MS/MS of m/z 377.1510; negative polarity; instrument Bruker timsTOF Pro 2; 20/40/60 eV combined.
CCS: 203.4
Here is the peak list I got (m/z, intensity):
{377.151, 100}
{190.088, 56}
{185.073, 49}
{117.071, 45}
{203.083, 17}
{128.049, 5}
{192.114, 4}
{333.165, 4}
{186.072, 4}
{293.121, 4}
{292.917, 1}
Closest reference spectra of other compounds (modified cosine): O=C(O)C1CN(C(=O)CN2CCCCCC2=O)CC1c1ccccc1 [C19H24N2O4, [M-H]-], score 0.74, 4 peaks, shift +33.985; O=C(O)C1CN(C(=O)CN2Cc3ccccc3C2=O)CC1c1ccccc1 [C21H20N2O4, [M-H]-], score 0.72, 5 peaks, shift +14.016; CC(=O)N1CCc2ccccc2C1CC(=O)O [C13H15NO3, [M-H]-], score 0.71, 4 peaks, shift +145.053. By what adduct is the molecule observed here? [M-H]-. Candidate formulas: C16H27ClF4O3 (-0.6 ppm), C22H22N2O4 (+0.8 ppm), C18H29F2O2PS (-3.0 ppm), C10H19F5N8O2 (+8.4 ppm); 101 CHNOPSFCl formulas within 10 ppm. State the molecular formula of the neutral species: C22H22N2O4. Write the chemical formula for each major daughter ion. 190.088 C11H12NO2-, 185.073 C11H9N2O-, 117.071 C9H9-. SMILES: O=C(O)C1CN(C(=O)CN2C(=O)CCc3ccccc32)CC1c1ccccc1.
